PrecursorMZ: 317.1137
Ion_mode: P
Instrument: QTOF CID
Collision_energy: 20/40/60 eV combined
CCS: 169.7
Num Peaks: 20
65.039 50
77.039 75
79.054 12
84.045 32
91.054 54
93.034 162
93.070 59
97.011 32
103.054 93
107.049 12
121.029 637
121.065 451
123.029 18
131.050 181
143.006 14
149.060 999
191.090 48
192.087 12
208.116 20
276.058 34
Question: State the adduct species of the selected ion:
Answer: [M+H]+
Question: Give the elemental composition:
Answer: C16H16N2O5
Question: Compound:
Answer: methyl 5-(2-ethoxybenzamido)-6-oxo-1,6-dihydropyridine-3-carboxylate
Question: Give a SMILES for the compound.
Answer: CCOc1ccccc1C(=O)Nc1cc(C(=O)OC)c[nH]c1=O
